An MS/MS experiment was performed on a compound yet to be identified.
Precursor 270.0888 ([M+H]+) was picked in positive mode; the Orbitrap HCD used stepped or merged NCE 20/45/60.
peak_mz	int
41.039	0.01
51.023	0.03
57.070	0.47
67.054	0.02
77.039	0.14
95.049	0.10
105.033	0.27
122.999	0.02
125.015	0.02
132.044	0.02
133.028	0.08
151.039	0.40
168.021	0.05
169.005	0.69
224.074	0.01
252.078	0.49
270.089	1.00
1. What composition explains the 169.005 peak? C8H6ClO2+
2. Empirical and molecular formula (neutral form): C13H16ClNO3
3. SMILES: CC(C)(C)C(=O)NCc1ccc(Cl)c(C(=O)O)c1
4. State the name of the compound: 2-chloro-5-[(2,2-dimethylpropanamido)methyl]benzoic acid
